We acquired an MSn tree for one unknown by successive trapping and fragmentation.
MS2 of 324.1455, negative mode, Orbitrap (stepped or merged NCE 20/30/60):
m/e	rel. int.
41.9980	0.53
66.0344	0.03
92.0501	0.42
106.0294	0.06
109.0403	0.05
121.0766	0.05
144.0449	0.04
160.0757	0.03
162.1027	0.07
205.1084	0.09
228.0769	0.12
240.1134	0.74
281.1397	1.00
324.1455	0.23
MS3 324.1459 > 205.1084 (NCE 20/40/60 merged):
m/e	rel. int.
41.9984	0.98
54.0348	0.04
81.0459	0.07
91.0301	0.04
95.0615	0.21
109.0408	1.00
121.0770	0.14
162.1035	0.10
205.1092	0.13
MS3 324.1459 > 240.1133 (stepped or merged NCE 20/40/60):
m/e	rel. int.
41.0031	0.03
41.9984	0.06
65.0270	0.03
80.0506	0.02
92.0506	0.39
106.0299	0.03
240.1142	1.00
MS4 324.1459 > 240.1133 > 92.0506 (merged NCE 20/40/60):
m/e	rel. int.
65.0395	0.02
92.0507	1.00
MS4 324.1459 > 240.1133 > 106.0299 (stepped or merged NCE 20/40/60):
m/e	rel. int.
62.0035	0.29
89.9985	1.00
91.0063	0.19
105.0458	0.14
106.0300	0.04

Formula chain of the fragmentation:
C17H18N5O2- -(C7H5NO)-> C10H13N4O-
{"adduct": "[M-H]-", "formula": "C17H19N5O2", "smiles": "CC1=C(C(=O)Nc2ccccc2)C(c2cn(C)nc2C)NC(=O)N1"}
